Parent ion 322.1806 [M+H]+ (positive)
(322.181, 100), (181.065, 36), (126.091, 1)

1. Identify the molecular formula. C21H23NO2
2. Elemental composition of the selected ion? C21H24NO2+
3. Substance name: (3,5-Dimethylpiperidin-1-yl)(9H-xanthen-9-yl)methanone
4. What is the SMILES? CC1CC(C)CN(C(=O)C2c3ccccc3Oc3ccccc32)C1
5. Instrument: Orbitrap ID-X
6. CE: 20% (normalized)
